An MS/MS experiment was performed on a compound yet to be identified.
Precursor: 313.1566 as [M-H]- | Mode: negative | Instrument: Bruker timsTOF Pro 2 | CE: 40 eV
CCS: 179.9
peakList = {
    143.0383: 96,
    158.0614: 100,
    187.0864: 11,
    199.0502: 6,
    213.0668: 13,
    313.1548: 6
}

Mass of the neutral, [M-H]- basis: 313.1566 + 1.0073 = 314.1639 Da
Within 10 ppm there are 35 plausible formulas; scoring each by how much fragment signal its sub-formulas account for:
C11H22N8OS +0.5 ppm, 100%
C9H24FN6O3P +2.3 ppm, 97%
C18H22N2O3 +2.7 ppm, 100%
C8H20F2N8O3 +3.9 ppm, 100%
C11H19FN8O2 +7.6 ppm, 97%
Coverage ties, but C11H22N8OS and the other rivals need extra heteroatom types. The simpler C18H22N2O3 is right (+2.7 ppm; RDBE 9).
Going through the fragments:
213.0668 C12H9N2O2-, loss of C6H12O
199.0502 C11H7N2O2-, loss of C7H14O
187.0864 C11H11N2O-, loss of C7H10O2
158.0614 C10H8NO-, loss of C8H13NO2
143.0383 C9H5NO-, loss of C9H16NO2
Product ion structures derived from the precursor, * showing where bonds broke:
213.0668 *C(=O)NCc1cc(OC)nc2ccccc12
199.0502 *Oc1cc(CNC(*)=O)c2ccccc2n1
187.0864 *NCc1cc(OC)nc2ccccc12
158.0614 *c1cc(OC)nc2ccccc12
Confirmed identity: N-[(2-methoxyquinolin-4-yl)methyl]-4-methyloxane-4-carboxamide, C18H22N2O3, COc1cc(CNC(=O)C2(C)CCOCC2)c2ccccc2n1
